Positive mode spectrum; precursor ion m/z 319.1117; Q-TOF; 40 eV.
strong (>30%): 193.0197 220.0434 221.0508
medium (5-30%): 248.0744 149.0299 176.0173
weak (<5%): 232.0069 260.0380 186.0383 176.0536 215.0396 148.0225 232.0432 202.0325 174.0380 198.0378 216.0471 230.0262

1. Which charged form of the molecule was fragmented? [M+H]+
2. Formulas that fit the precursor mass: C16H16ClFN4 (-1.0 ppm), C16H18N2O3S (+1.9 ppm), C9H12F6N6 (+5.2 ppm), C9H18F3N4O3P (-7.7 ppm), C10H23ClN2O5S (+8.8 ppm); 64 CHNOPSFCl formulas within 10 ppm
3. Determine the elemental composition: C16H18N2O3S
4. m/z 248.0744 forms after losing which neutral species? C3H5NO
5. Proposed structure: CCOC(=O)c1cc2cc(NC3CCN(C)C3=O)ccc2s1
